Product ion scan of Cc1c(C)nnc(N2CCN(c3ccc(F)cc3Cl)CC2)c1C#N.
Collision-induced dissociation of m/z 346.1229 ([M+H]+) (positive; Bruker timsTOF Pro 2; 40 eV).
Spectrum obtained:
ions = [(117.0451, 2, "C7H5N2+"), (134.0718, 5, "C7H8N3+"), (136.0561, 6, "C8H7FN+"), (137.0639, 12, "C8H8FN+"), (148.0874, 6, "C8H10N3+"), (149.0835, 6), (156.0017, 3, "C7H4ClFN+"), (172.0329, 12, "C8H8ClFN+"), (173.0834, 3), (175.0984, 100, "C9H11N4+"), (201.1140, 28, "C11H13N4+")]
Ion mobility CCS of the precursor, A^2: 181.7
